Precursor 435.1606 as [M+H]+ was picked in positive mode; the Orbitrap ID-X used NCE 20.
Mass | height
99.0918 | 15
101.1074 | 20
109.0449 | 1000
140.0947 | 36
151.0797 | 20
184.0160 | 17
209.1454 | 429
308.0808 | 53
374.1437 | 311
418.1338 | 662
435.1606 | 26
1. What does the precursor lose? H3N (ammonia) to 418.1338
2. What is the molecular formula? C21H24ClFN4O3
3. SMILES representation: CC1CN(Cc2ccc(F)cc2)CCN1C(=O)COc1ccc(Cl)cc1NC(N)=O
